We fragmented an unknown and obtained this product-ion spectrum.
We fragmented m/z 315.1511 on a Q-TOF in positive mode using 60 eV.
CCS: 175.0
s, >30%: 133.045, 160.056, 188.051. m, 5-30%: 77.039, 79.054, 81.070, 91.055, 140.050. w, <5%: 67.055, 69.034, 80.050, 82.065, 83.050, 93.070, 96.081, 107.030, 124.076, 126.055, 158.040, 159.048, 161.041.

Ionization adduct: [M+H]+. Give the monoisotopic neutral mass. 314.1431. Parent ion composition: C18H20FN2O2+. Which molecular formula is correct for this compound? C18H19FN2O2. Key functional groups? amide; benzene ring; pyrrolidine; aryl fluoride. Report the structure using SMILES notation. O=C(c1c[nH]cc1-c1ccc(F)cc1)N1CCC2(CCOC2)C1.
